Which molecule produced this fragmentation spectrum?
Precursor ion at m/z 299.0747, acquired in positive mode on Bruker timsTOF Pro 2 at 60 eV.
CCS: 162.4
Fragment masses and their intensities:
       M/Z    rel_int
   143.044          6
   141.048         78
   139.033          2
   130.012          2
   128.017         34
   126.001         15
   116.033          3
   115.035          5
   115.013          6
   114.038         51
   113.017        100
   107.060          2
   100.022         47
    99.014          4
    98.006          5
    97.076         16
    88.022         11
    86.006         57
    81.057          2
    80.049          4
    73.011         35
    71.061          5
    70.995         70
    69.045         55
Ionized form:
[M+H]+
Chemical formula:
C10H14N6OS2
Compound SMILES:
CCN(C(C)=O)c1nc(CSc2nnc(N)[nH]2)cs1
